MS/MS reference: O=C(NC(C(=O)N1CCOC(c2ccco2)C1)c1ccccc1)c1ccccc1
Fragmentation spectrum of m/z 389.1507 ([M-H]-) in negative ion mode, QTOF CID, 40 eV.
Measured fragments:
- MAJOR (>30%): 192.082 [C14H10N-] / 210.093 [C14H12NO-] / 236.071 [C15H10NO2-]
- MODERATE (5-30%): 77.040 [C6H5-] / 102.035 [C7H4N-] / 132.044 [C8H6NO-] / 208.077 [C14H10NO-]
- MINOR (<5%): 120.046 [C7H6NO-] / 190.065 [C14H8N-]
Collision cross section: 195.0
